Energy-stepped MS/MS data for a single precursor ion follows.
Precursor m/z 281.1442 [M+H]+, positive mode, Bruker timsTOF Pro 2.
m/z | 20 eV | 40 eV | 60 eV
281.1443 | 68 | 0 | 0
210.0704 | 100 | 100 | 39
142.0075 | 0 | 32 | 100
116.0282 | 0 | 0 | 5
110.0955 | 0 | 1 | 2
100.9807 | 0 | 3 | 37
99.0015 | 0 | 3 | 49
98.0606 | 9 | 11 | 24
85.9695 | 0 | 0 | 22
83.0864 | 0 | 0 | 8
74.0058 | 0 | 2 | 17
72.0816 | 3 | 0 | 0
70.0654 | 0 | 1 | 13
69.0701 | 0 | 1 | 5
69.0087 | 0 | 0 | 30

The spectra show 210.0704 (C9H12N3OS+) as the strongest signal at low energy, with 142.0075 (C4H4N3OS+) taking its place at high energy.
FRAGMENTS	210.0704 C9H12N3OS+, 142.0075 C4H4N3OS+, 99.0015 C3H3N2S+, 98.0606 C5H8NO+, 70.0654 C4H8N+, 69.0087 C2HN2O+
FORMULA	C13H20N4OS
NAME	1-[5-(cyclopentylmethyl)-1,3,4-thiadiazol-2-yl]-3-methyl-3-(prop-2-en-1-yl)urea
SMILES	C(c1nnc(NC(=O)N(C)CC=C)s1)C1CCCC1
